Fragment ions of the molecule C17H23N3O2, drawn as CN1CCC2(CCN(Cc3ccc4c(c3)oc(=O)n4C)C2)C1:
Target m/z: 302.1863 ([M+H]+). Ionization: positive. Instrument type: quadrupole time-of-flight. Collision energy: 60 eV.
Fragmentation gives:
103.0420,"1.00" (C7H5N+)
162.0552,"0.95" (C9H8NO2+)
118.0655,"0.79" (C8H8N+)
77.0385,"0.50" (C6H5+)
91.0548,"0.26" (C7H7+)
76.0309,"0.10" (C6H4+)
116.0493,"0.05" (C8H6N+)
117.0575,"0.04" (C8H7N+)
